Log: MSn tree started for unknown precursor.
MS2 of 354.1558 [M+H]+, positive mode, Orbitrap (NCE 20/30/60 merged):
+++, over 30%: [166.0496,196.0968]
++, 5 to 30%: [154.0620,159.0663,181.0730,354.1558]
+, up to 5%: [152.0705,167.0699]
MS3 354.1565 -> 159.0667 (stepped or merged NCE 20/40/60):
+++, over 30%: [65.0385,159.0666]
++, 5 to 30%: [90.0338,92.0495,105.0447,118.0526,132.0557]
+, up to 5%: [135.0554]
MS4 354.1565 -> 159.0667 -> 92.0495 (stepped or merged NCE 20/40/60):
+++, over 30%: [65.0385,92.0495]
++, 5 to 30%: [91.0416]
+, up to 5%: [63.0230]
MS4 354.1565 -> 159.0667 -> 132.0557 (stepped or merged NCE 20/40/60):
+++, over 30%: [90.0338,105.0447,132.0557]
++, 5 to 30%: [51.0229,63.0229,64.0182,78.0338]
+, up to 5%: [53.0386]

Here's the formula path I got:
C18H20N5O3+ -(C10H13NO3)-> C8H7N4+ -(CHN)-> C7H6N3+
Q: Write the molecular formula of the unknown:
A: C18H19N5O3
Q: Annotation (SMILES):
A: c12ccccc1n1c(n2)NC(N)=NC1c1cc(OC)c(OC)cc1OC
